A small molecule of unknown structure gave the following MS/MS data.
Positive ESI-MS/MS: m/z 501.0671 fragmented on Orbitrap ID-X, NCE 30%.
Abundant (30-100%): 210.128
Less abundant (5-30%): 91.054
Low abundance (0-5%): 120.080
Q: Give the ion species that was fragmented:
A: [M+H]+
Q: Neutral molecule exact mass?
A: 500.0597
Q: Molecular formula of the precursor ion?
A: C23H22IN2O3+
Q: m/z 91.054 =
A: C7H7+
Q: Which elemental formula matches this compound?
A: C23H21IN2O3
Q: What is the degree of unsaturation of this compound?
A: 14
Q: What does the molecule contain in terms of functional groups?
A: carboxylic acid, amide, secondary amine, benzene ring
Q: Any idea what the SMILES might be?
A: O=C(O)c1cc(I)ccc1NC(=O)C(Cc1ccccc1)NCc1ccccc1
